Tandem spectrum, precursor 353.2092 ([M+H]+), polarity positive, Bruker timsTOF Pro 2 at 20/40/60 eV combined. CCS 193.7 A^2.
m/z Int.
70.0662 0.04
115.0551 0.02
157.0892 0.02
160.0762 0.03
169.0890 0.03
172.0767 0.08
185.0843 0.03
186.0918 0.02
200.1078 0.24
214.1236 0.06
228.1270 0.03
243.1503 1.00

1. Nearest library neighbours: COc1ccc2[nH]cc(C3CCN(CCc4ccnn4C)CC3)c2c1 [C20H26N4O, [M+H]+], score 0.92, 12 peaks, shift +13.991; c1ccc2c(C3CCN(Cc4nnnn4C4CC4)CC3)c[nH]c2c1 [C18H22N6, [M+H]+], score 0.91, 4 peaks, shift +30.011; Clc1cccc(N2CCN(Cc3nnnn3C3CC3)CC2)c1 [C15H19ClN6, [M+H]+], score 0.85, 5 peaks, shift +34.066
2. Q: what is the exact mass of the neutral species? 352.2012
3. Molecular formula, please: C19H24N6O
4. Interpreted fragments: 243.1503 C15H19N2O+, 200.1078 C13H14NO+, 172.0767 C11H10NO+
5. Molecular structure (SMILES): COc1ccc2[nH]cc(C3CCN(Cc4nnnn4C4CC4)CC3)c2c1
6. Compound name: 3-{1-[(1-cyclopropyl-1H-1,2,3,4-tetrazol-5-yl)methyl]piperidin-4-yl}-5-methoxy-1H-indole
